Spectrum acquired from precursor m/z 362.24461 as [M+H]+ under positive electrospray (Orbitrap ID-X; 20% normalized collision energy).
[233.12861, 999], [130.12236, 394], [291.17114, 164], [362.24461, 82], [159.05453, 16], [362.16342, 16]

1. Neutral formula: C20H31N3O3
2. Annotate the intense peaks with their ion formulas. 291.17114 C16H23N2O3+; 233.12861 C13H17N2O2+; 130.12236 C7H16NO+
3. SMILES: COc1ccccc1N1CCC(NC(=O)N2CCCC2CC(C)O)CC1
